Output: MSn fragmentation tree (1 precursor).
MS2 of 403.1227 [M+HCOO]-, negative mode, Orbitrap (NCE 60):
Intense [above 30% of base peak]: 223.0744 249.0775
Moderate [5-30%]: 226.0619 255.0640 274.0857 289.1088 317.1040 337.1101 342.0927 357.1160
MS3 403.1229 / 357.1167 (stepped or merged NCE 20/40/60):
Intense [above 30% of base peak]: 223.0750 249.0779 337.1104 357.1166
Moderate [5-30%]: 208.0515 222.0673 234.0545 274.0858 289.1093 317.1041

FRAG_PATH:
C19H17F2N4O4-, minus CH2O2 gives C18H15F2N4O2-
Deduce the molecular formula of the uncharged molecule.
C18H16F2N4O2
Which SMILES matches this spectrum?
C1CC1(NC(=O)c1cccc(-c2cnc3[nH]c(=O)n(C)c3c2)c1)C(F)F
